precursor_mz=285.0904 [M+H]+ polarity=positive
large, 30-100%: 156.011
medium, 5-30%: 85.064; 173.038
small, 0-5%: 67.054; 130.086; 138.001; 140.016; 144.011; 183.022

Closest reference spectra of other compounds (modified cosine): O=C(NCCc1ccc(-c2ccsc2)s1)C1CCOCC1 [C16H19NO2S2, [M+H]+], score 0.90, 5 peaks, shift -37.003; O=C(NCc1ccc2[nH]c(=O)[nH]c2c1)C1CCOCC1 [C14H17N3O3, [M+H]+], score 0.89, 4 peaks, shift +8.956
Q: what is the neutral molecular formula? C12H16N2O4S
Q: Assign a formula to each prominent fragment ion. 173.038 C6H9N2O2S+, 156.011 C6H6NO2S+, 130.086 C6H12NO2+, 85.064 C5H9O+
SMILES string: O=C(O)c1csc(CCNC(=O)C2CCCCO2)n1
Instrument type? Orbitrap ID-X
Energy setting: NCE 30%
